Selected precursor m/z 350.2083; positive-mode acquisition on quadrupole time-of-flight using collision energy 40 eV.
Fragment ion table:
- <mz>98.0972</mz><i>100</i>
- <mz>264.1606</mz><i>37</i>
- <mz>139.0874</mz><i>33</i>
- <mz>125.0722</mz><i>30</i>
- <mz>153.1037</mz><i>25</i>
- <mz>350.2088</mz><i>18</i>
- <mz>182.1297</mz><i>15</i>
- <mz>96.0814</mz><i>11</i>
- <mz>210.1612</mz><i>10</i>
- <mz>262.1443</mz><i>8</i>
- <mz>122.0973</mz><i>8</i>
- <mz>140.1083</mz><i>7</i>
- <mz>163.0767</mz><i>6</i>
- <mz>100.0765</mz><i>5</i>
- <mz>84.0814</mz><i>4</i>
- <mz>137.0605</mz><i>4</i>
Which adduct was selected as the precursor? [M+H]+
Neutral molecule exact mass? 349.2002
Which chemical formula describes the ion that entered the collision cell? C18H28N3O4+
Main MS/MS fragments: 264.1606 C15H22NO3+, 139.0874 C7H11N2O+, 98.0972 C6H12N+
Label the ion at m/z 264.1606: C15H22NO3+
Q: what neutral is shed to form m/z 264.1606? C3H6N2O
What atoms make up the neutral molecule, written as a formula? C18H27N3O4
Number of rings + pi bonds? 7
Which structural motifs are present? alcohol, methoxy, tertiary amine, urea, benzene ring, piperidine
Best-matching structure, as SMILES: COc1ccc(OCC(O)CN2CCC(N3CCNC3=O)CC2)cc1
